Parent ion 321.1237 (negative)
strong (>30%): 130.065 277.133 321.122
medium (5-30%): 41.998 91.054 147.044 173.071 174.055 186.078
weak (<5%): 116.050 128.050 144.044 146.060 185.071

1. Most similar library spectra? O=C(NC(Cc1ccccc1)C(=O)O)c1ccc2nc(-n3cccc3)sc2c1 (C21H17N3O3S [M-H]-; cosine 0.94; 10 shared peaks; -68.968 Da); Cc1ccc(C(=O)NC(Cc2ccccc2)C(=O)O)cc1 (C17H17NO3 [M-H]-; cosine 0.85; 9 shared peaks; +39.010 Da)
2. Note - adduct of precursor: [M-H]-
3. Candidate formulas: C14H19ClN6O (+0.3 ppm), C9H16F2N8O3 (-1.1 ppm), C19H18N2O3 (-2.4 ppm), C10H20FN6O3P (-2.7 ppm); 25 CHNOPSFCl formulas within 5 ppm
4. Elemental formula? C19H18N2O3
5. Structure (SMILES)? Cn1c(C(=O)NC(Cc2ccccc2)C(=O)O)cc2ccccc21
6. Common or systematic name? EiM08-36801
7. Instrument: Orbitrap ID-X
8. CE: NCE 20/30/60 merged
